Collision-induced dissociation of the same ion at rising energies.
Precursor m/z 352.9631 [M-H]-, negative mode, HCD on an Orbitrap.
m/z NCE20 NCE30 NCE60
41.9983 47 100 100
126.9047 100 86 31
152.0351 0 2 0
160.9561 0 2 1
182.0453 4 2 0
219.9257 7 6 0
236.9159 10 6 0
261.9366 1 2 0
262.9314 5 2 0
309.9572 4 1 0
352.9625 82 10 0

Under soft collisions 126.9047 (I-) leads; under hard collisions 41.9983 (CNO-) leads.
- Key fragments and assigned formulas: 236.9159 C4H2IN2O2-, 126.9047 I-, 41.9983 CNO-
- Give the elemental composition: C9H11IN2O5
- Report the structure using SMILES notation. O=c1[nH]c(=O)n(C2CC(O)C(CO)O2)cc1I
- Name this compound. idoxuridine
